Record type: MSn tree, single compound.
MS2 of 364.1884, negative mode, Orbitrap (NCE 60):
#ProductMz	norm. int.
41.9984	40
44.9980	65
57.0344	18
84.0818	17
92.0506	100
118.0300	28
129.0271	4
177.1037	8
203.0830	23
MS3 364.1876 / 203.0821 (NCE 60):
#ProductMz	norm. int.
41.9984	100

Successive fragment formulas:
C18H26N3O5-, minus C7H15NO3 gives C11H11N2O2-
ADDUCT	[M+HCOO]-
FORMULA	C17H25N3O3
SMILES	CCCNC(=O)c1cccc(NC(=O)N2CCOCC(C)C2)c1
